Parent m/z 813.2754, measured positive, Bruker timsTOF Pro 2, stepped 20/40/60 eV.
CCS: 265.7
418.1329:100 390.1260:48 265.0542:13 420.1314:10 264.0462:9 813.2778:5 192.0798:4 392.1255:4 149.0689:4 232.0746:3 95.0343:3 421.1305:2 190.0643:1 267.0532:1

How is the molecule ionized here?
[2M+Na]+
How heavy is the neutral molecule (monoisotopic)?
395.1427
Molecular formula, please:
C17H22FN5O3S
MS2 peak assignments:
232.0746 C11H12FNNaO2+, 192.0798 C9H12FNNaO+
What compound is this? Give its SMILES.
C1CCOC1Cn1nnnc1SCC(=O)N(C)Cc1ccc(OC)c(F)c1
